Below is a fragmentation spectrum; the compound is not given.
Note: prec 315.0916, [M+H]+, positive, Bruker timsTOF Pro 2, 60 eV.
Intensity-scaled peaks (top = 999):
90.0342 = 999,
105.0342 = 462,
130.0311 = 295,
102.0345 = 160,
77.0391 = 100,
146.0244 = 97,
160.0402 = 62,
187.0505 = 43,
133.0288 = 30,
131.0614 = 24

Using [M+H]+, the arithmetic 315.0916 - 1.0073 gives 314.0843 Da for M.
Elemental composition C15H14N4O2S (+1.8 ppm, RDBE 11), picked from 66 formulas within 10 ppm.
Breaking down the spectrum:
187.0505 C10H7N2O2+, loss of C5H8N2S
105.0342 C7H5O+, loss of C8H10N4OS; benzoyl
102.0345 C7H4N+, loss of C8H11N3O2S
90.0342 C6H4N+, loss of C9H11N3O2S
77.0391 C6H5+, loss of C9H10N4O2S; phenyl
These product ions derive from CCc1cnc(NC(=O)c2ccccc2-c2nnc(C)o2)s1, molecular formula C15H14N4O2S.
